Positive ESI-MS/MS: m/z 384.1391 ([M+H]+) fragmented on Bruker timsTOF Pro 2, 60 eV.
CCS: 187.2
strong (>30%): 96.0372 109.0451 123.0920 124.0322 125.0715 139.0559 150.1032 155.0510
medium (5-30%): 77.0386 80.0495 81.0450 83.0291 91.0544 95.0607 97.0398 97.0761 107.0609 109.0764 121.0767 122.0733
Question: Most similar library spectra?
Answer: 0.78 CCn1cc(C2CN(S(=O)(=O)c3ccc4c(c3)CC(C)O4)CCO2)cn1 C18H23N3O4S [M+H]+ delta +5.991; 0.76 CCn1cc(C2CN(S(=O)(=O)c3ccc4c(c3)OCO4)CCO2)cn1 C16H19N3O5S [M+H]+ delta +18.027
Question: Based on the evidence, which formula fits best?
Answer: C17H22FN3O4S
Question: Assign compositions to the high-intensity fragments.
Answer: 139.0559 C8H8FO+; 123.0920 C7H11N2+; 109.0451 C7H6F+; 96.0372 C6H5F+; 95.0607 C5H7N2+
Question: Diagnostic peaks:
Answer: 109.0451 = fluorobenzyl; 77.0386 = phenyl
Question: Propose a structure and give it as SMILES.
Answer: CCn1cc(C2CN(S(=O)(=O)c3ccc(OC)c(F)c3C)CCO2)cn1
